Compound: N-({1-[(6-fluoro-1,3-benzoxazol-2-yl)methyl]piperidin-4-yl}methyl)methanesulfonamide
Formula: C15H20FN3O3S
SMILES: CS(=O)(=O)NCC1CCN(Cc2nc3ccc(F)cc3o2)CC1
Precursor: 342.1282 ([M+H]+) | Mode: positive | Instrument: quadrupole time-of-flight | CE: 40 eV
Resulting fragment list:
Mz:82.0660 | I:5 | annotation:C5H8N+; Mz:96.0813 | I:5 | annotation:C6H10N+; Mz:110.0970 | I:14 | annotation:C7H12N+; Mz:126.1159 | I:5 | annotation:C7H14N2+; Mz:160.0434 | I:5; Mz:162.0592 | I:4 | annotation:C6H12NO2S+
Mz:174.0590 | I:2; Mz:205.1015 | I:100
